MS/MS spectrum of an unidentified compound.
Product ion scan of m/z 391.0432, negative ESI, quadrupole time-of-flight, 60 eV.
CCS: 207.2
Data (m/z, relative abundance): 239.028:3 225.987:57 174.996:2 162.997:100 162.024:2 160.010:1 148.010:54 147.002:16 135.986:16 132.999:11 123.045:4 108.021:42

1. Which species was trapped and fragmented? [M-H]-
2. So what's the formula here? C17H16N2O5S2
3. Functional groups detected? amide; sulfone; methoxy; benzene ring; thiazole
4. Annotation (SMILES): s1c(NC(=O)COc2ccccc2OC)nc2ccc(S(C)(=O)=O)cc12
